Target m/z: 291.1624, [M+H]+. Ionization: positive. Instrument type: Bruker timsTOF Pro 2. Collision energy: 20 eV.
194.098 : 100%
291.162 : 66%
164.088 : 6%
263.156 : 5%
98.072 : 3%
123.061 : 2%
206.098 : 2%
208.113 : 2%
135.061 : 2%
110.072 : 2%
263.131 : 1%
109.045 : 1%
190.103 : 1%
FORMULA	C15H19FN4O
FRAGMENTS	194.098 C11H13FNO+; 164.088 C10H11FN+; 98.072 C4H8N3+
SMILES	CCn1nncc1CN1CCOC(c2ccc(F)cc2)C1
